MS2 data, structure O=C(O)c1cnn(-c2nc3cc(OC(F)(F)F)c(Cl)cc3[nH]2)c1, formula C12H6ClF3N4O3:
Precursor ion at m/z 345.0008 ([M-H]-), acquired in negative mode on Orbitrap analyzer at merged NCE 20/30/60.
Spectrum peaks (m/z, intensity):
84.9906 0.50 CF3O-
100.0067 0.08
147.9835 0.11 C7HClN2-
179.9971 0.07
181.0049 0.23
205.0047 0.08
215.0126 0.15 C10H4ClN4-
233.9809 0.21 C8H2ClF3N2O-
248.9918 0.06
249.9995 0.16
301.0099 0.83 C11H5ClF3N4O-
344.9991 1.00 C12H5ClF3N4O3-
